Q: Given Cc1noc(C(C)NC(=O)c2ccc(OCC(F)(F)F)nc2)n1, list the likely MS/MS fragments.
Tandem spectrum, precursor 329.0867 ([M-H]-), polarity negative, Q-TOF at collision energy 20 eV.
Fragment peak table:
288.061	100
219.039	39	C8H6F3N2O2-
245.055	30	C10H8F3N2O2-
329.087	22	C13H12F3N4O3-
218.044	9	C9H7F3NO2-
162.043	8	C8H6N2O2-
270.050	8
176.033	4	C7H5F3NO-
111.021	3
261.050	2
CCS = 179.1
